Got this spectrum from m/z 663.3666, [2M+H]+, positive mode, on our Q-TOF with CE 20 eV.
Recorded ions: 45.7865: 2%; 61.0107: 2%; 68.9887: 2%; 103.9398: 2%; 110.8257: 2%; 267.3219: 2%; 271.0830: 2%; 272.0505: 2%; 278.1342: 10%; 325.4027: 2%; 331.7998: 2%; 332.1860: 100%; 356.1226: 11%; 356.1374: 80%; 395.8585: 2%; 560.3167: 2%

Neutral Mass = 331.1784
Precursor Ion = C38H51N2O8+
Formula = C19H25NO4
Smiles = c1cccc(OCC2CC2)c1C(=O)N1CCCC(CCC(=O)O)C1
